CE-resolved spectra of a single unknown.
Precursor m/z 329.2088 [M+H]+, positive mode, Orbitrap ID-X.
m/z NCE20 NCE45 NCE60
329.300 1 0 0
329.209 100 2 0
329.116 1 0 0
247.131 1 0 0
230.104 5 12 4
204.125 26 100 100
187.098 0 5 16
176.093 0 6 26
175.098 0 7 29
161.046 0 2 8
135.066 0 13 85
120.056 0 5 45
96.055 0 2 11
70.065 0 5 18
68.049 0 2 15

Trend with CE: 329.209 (C17H25N6O+) dominant early, 204.125 (C10H14N5+) dominant late.
{"formula": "C17H24N6O", "smiles": "C1(Nc2ccc3nccn3n2)CCN(C(=O)NC2CCCC2C)C1"}
